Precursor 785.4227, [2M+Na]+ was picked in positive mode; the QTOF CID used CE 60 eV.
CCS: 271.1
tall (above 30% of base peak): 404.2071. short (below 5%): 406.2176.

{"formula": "C21H27N5O2"}
